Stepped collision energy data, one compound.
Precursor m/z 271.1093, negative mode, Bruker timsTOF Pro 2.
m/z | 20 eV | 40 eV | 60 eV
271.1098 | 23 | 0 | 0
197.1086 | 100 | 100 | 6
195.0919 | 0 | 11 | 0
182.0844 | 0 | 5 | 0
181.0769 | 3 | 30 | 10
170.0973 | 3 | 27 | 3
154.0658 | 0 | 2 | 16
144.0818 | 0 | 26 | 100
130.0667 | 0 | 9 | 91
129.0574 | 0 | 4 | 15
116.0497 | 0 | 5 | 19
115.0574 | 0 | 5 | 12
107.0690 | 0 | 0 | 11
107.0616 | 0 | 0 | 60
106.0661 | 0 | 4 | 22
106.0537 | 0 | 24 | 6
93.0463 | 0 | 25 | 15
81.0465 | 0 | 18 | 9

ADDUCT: [M-H]-
FORMULA: C15H16N2O3
SMILES: Cc1ccccc1-n1nccc1C1OCCC1C(=O)O
NAME: (2S,3S)-2-[1-(2-methylphenyl)-1H-pyrazol-5-yl]oxolane-3-carboxylic acid
